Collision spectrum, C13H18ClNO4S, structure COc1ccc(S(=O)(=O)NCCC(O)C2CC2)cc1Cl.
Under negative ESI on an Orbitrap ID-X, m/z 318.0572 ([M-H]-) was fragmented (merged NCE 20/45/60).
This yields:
strong (>30%): 140.9984 219.9840 [C7H7ClNO3S-] 318.0571 [C13H17ClNO4S-]
medium (5-30%): 83.0498 [C5H7O-] 140.0031 204.9601 204.9750 217.9686 [C7H5ClNO3S-]
weak (<5%): 77.9654 [NO2S-] 111.0004 [C6H4Cl-] 141.9826 154.0064 189.9495 [C6H3ClO3S-]
